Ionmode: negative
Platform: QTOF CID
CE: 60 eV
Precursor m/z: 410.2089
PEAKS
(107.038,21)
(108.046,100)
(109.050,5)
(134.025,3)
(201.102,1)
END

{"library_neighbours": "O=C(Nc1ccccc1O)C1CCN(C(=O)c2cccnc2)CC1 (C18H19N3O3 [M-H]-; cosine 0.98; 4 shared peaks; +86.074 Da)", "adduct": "[M-H]-", "formula": "C23H29N3O4", "smiles": "COc1cccc(CN(C)C(=O)CN2CCC(C(=O)Nc3ccccc3O)CC2)c1"}
